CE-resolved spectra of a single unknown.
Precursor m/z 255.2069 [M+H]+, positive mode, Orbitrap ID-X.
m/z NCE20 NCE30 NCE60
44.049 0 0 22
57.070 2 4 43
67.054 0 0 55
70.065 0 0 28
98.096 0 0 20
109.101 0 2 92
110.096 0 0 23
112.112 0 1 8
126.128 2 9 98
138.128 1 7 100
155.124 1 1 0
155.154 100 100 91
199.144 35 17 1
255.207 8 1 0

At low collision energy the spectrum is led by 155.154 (C9H19N2+); at high energy, 138.128 (C9H16N+) takes over.
1. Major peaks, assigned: 199.144 C10H19N2O2+; 155.154 C9H19N2+; 138.128 C9H16N+; 126.128 C8H16N+; 110.096 C7H12N+; 109.101 C8H13+; 98.096 C6H12N+; 70.065 C4H8N+
2. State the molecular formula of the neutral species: C14H26N2O2
3. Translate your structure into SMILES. C1CC2(CCCN(C(=O)OC(C)(C)C)C2)CCN1
